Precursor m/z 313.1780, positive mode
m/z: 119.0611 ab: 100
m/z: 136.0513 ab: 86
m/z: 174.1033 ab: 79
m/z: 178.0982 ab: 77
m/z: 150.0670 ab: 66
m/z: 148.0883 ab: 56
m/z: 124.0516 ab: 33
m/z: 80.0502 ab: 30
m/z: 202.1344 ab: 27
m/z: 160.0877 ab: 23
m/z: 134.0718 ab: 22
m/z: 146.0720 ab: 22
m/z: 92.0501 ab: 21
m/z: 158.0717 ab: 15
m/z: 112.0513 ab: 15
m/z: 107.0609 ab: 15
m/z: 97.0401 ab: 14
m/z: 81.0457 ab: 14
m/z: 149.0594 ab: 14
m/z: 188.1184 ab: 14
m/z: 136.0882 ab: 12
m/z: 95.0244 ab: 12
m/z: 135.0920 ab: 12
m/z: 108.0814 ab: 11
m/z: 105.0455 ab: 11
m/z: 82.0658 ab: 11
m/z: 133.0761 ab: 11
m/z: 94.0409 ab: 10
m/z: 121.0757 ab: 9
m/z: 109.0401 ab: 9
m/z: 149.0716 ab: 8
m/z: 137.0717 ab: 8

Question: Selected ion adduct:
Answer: [M+H]+
Question: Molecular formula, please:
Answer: C16H20N6O
Question: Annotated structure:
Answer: O=c1[nH]ccnc1N1CCCC(Nc2ccnc(C3CC3)n2)C1
Question: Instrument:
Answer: Bruker timsTOF Pro 2
Question: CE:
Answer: 60 eV
Question: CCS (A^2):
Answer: 172.3
